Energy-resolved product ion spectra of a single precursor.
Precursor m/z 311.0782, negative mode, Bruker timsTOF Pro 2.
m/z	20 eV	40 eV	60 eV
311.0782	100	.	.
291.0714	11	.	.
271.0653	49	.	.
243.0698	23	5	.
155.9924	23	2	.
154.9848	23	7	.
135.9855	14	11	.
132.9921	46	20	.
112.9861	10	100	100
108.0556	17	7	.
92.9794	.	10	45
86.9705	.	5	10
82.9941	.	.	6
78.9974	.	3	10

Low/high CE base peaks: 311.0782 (C13H13F2N4OS-) / 112.9861 (C5H2FS-).
Adduct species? [M-H]-
Deduce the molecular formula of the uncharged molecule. C13H14F2N4OS
Structure, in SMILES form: Cc1nc2n(n1)CC(NC(=O)c1ccsc1C(F)F)CC2
